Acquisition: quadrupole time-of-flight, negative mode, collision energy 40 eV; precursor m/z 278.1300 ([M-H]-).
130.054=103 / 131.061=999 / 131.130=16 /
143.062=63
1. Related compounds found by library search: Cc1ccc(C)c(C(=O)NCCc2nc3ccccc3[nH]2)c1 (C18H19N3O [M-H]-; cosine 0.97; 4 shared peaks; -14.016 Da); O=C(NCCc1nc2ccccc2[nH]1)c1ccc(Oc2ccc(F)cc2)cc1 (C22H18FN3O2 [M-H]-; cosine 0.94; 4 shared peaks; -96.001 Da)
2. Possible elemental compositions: C17H17N3O (+0.4 ppm), C15H22NO2P (-5.5 ppm), C16H22ClNO (-6.1 ppm), C12H23FNO3P (-9.6 ppm); 15 CHNOPSFCl formulas within 10 ppm
3. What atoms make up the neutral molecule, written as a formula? C17H17N3O
4. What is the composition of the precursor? C17H16N3O-
5. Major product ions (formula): 143.062 C9H7N2-, 131.061 C8H7N2-, 130.054 C8H6N2-
6. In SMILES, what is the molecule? [nH]1c(CCNC(=O)c2cccc(C)c2)nc2ccccc12
7. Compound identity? N-[2-(1H-1,3-benzodiazol-2-yl)ethyl]-3-methylbenzamide
